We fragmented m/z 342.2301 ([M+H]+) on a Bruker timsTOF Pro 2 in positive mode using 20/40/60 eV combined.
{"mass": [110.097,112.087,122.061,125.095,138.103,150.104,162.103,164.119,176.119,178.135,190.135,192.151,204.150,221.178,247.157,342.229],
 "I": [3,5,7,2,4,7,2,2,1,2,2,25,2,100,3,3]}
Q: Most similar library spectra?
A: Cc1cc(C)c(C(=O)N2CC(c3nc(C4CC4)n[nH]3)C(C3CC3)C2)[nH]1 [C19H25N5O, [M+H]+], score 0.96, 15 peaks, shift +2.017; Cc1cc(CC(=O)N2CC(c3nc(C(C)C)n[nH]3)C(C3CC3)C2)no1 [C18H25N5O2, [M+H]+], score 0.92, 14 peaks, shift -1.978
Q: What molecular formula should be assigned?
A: C19H27N5O
Q: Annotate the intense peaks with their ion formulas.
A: 247.157 C13H19N4O+; 221.178 C12H21N4+; 192.151 C11H18N3+; 150.104 C8H12N3+; 138.103 C7H12N3+; 122.061 C7H8NO+; 112.087 C5H10N3+
Q: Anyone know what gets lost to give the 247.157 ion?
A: C6H9N
Q: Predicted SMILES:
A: Cc1cc(C)c(C(=O)N2CC(c3nc(C(C)C)n[nH]3)C(C3CC3)C2)[nH]1
